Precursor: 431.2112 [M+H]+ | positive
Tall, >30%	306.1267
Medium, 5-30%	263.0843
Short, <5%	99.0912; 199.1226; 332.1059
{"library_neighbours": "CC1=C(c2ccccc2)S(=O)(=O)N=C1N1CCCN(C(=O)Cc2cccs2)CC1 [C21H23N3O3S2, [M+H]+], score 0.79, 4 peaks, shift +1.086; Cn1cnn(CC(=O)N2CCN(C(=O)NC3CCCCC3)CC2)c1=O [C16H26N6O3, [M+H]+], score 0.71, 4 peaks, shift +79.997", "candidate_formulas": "C22H30N4O3S (+0.1 ppm), C21H32ClFN2O4 (+1.1 ppm), C19H34ClF3N2OS (+1.6 ppm), C17H34O12 (-2.6 ppm); 63 CHNOPSFCl formulas within 5 ppm", "formula": "C22H30N4O3S", "precursor_ion": "C22H31N4O3S+", "smiles": "CC1=C(c2ccccc2)S(=O)(=O)N=C1N1CCCN(C(=O)NC2CCCCC2)CC1", "name": "N-CYCLOHEXYL-4-(4-METHYL-1,1-DIOXIDO-5-PHENYL-3-ISOTHIAZOLYL)-1,4-DIAZEPANE-1-CARBOXAMIDE", "instrument": "Orbitrap ID-X", "collision_energy": "NCE 30"}
